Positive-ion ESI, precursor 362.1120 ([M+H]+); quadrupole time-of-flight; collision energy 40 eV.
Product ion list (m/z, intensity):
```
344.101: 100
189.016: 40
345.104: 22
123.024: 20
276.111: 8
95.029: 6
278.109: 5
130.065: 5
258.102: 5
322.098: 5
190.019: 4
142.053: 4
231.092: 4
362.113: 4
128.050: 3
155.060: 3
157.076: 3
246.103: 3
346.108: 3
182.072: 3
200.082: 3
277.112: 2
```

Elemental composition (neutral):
C18H14F3N3O2
Give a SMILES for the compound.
Cc1cn(-c2ccccc2)nc1NC(=O)c1ccccc1OC(F)(F)F
